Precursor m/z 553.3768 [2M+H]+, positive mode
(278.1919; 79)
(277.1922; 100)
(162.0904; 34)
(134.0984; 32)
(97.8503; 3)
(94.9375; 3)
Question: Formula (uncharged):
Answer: C16H24N2O2
Question: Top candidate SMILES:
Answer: Cc1nc(C(C)C)ccc1C(=O)N(C)CC1CCOC1
Question: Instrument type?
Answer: Bruker timsTOF Pro 2
Question: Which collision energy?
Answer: 60 eV
Question: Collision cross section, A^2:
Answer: 236.5
